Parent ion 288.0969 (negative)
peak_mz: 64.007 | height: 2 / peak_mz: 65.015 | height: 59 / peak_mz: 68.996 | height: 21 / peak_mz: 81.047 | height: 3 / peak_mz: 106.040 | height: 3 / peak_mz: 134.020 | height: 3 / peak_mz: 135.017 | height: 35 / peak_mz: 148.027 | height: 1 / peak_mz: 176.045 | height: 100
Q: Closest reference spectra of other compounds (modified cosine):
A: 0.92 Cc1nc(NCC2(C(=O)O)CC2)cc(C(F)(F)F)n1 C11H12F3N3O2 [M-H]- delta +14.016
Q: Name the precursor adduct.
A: [M-H]-
Q: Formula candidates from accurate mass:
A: C12H14F3N3O2 (+1.3 ppm), C10H19N5OS2 (+3.7 ppm), C15H13F2N3O (+5.2 ppm), C12H17F2N3OS (-6.4 ppm), C12H20ClN3OS (+9.0 ppm); 28 CHNOPSFCl formulas within 10 ppm
Q: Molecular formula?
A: C12H14F3N3O2
Q: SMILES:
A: Cc1nc(NC2CCCC2C(=O)O)cc(C(F)(F)F)n1
Q: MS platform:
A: Bruker timsTOF Pro 2
Q: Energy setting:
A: 60 eV
Q: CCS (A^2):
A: 165.8
